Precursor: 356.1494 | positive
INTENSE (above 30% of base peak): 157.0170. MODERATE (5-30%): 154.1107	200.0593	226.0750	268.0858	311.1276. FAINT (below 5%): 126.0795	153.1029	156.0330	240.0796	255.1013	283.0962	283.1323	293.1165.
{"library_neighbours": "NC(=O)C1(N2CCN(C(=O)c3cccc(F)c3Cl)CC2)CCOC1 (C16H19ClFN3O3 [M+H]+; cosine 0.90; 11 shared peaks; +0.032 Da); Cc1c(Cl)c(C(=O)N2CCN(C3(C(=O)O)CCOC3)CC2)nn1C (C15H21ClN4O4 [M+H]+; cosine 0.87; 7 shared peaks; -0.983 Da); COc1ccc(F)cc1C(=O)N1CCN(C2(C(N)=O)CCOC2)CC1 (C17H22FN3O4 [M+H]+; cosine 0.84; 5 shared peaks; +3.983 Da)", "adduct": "[M+H]+", "candidate_formulas": "C20H21NO5 (+0.4 ppm), C15H24F3NO3S (-2.2 ppm), C15H22ClN5O3 (+2.8 ppm), C13H26FN3O3S2 (+6.1 ppm), C18H20F3NO3 (+7.3 ppm); 65 CHNOPSFCl formulas within 10 ppm", "formula": "C15H22ClN5O3", "neutral_losses": "CH3NO (formamide (or NH3 + CO)) to 311.1276", "rdbe": "7", "smiles": "Cc1c(Cl)c(C(=O)N2CCN(C3(C(N)=O)CCOC3)CC2)nn1C", "instrument": "Bruker timsTOF Pro 2", "collision_energy": "40 eV", "ccs": "185.8"}
